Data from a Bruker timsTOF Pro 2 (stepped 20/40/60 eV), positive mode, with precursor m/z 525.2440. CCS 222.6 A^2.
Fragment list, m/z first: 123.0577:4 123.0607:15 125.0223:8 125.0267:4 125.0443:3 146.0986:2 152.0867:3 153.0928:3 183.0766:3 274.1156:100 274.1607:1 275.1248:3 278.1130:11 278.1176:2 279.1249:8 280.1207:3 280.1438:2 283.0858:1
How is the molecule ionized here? [2M+Na]+
Predicted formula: C12H17N3O3
Product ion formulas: 123.0577 C6H7N2O+
Proposed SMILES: CCn1cc(C(=O)N2CCC(C)(C(=O)O)C2)cn1
